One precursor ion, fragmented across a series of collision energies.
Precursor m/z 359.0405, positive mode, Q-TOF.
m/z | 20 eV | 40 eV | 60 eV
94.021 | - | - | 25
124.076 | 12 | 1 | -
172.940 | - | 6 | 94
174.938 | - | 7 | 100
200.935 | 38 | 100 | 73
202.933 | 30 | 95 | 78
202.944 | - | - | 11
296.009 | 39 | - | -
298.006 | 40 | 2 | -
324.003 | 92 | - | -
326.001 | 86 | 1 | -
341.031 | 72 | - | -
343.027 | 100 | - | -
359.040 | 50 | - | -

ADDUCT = [M+H]+
FRAGMENTS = 341.031 C14H15BrFN2O2+; 324.003 C14H12BrFNO2+; 296.009 C13H12BrFNO+; 200.935 C7H3BrFO+; 172.940 C6H3BrF+; 124.076 C7H10NO+; 94.021 C6H3F+
FORMULA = C14H16BrFN2O3
SMILES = NC(=O)CC1(O)CCCN(C(=O)c2cccc(F)c2Br)C1
